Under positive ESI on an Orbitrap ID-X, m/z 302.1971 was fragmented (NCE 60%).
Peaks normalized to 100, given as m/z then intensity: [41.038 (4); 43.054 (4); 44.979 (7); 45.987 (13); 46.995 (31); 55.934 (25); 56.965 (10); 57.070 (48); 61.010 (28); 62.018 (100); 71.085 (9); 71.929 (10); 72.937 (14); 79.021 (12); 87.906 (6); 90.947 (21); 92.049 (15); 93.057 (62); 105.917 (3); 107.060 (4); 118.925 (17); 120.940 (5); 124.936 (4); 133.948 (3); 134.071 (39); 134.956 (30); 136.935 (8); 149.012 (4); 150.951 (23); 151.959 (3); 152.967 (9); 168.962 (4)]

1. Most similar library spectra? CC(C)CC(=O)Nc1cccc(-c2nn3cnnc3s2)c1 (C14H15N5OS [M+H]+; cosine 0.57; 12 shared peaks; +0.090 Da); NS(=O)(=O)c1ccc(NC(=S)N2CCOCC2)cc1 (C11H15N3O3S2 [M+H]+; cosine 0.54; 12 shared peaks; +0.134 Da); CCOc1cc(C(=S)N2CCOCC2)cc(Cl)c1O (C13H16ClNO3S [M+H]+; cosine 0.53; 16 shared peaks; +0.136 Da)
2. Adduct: [M+H]+
3. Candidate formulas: C16H31NS2 (+0.1 ppm), C16H23N5O (-1.5 ppm), C11H23F4N5 (+2.9 ppm), C15H27NO5 (+3.0 ppm); 5 CHNOPSFCl formulas within 5 ppm
4. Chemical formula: C16H23N5O
